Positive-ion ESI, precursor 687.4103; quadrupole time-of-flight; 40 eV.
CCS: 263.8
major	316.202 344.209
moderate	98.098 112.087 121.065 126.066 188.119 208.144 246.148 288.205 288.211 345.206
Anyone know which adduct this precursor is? [2M+H]+. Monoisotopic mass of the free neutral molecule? 343.2008. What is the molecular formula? C18H25N5O2. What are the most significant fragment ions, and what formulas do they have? 344.209 C18H26N5O2+; 246.148 C15H20NO2+; 121.065 C8H9O+; 98.098 C6H12N+. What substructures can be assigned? amide, methoxy, benzene ring. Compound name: 2-(5-ethyl-1H-1,2,3,4-tetrazol-1-yl)-1-[2-(4-methoxyphenyl)azepan-1-yl]ethan-1-one. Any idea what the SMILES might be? CCc1nnnn1CC(=O)N1CCCCCC1c1ccc(OC)cc1.
